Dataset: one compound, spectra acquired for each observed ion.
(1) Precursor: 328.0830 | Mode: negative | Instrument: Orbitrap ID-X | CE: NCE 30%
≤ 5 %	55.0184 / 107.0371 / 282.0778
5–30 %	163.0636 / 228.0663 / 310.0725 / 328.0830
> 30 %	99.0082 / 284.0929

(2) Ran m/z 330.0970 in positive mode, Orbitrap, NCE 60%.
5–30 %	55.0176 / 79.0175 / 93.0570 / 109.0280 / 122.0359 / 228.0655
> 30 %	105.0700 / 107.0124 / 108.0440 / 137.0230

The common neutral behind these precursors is 329.0903 from 328.0830 as [M-H]-; 329.0897 from 330.0970 as [M+H]+.
1. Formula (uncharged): C17H15NO6
2. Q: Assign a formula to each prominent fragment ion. from the [M+H]+ precursor, 137.0230 C7H5O3+; 108.0440 C6H6NO+; 107.0124 C6H3O2+; 79.0175 C5H3O+; 55.0176 C3H3O+
3. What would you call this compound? 4-[4-(1,3-benzodioxol-5-yloxy)anilino]-4-oxobutanoic acid
4. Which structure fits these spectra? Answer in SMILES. O=C(O)CCC(=O)Nc1ccc(Oc2ccc3c(c2)OCO3)cc1
